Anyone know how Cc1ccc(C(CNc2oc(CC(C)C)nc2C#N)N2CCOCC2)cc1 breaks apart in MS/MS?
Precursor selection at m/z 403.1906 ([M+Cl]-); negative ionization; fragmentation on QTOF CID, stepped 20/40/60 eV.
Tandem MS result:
mass	Relative	assignment
106.0048	0.31	C4N3O-
121.0296	0.11
132.0831	0.07	C9H10N-
163.0758	0.63
367.2128	1.00	C21H27N4O2-
